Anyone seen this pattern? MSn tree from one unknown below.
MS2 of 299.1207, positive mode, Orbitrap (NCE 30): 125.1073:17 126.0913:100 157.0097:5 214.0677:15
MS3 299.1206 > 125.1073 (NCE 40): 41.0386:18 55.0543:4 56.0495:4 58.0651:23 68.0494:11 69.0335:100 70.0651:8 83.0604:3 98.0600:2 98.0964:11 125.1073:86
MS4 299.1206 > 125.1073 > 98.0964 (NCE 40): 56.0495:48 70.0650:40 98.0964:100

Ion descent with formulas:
C14H17F2N2O3+ -(C7H4F2O3)-> C7H13N2+ -(CHN)-> C6H12N+
{"adduct": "[M+H]+", "formula": "C14H16F2N2O3", "smiles": "CC(CN1CCCC1=O)NC(=O)c1c(F)ccc(O)c1F"}
